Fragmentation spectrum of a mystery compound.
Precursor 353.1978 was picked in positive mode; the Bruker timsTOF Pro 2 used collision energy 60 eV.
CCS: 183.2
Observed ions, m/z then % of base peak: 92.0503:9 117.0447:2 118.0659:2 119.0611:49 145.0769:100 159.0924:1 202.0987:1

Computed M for [M+H]+: 353.1978 - 1.0073 = 352.1905
Candidates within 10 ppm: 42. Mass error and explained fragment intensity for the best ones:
C13H24N10S -0.3 ppm, 100%
C20H24N4O2 +1.7 ppm, 100%
C15H25ClN8 +4.1 ppm, 100%
Same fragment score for C20H24N4O2 and C13H24N10S; reported formula C20H24N4O2 (error +1.7 ppm, RDBE 11).
Interpretation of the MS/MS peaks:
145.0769 C9H9N2+, loss of C11H16N2O2
119.0611 C7H7N2+, loss of C13H18N2O2
92.0503 C6H6N+, loss of C14H19N3O2
Fragment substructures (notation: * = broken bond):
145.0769 *Cc1cn2cc(C)ccc2n1
119.0611 *c1ccc2nc(*)cn2c1
Name: 3-{[(2S,4R)-4-methoxy-1-({6-methylimidazo[1,2-a]pyridin-2-yl}methyl)pyrrolidin-2-yl]methoxy}pyridine; Formula: C20H24N4O2; SMILES: c1(C)ccc2nc(CN3CC(OC)CC3COc3cccnc3)cn2c1
